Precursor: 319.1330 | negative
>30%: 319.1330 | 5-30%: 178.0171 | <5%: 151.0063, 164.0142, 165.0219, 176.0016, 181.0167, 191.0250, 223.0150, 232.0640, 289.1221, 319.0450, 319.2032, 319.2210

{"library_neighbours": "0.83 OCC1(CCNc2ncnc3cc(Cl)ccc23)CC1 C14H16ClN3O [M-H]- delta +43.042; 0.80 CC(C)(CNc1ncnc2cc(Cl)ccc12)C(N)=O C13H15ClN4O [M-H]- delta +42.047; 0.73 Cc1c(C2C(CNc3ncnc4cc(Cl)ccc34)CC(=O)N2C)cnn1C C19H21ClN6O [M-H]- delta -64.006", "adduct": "[M-H]-", "candidate_formulas": "C16H21ClN4O (-0.4 ppm), C9H20F4N6S (-1.1 ppm), C21H20O3 (-3.0 ppm); 21 CHNOPSFCl formulas within 5 ppm", "formula": "C16H21ClN4O", "fragments": "289.1221 C15H18ClN4-; 178.0171 C8H5ClN3-; 176.0016 C8H3ClN3-", "smiles": "Clc1ccc2c(NCCCCN3CCOCC3)ncnc2c1", "instrument": "Orbitrap ID-X", "collision_energy": "merged NCE 20/45/60"}
